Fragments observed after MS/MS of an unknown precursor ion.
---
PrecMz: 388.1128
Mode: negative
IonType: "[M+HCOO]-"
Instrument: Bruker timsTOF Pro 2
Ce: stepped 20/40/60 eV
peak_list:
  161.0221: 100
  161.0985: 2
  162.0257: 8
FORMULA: C15H16F3N3O3
SMILES: Cc1noc(C)c1NC(=O)NCCOc1ccccc1C(F)(F)F
NAME: 3-(3,5-dimethyl-1,2-oxazol-4-yl)-1-{2-[2-(trifluoromethyl)phenoxy]ethyl}urea
